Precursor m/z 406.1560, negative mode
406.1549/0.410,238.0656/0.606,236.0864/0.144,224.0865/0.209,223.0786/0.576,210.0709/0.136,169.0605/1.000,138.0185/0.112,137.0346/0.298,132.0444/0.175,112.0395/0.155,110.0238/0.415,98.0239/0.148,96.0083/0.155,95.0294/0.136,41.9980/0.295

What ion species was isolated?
[M-H]-
Give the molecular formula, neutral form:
C23H22FN3O3
Identify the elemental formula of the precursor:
C23H21FN3O3-
Top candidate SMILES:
COc1cc(CCC(=O)NCC(c2ccc(F)cc2)c2c[nH]c3ccccc23)on1
Instrument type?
Orbitrap ID-X
Which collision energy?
NCE 30
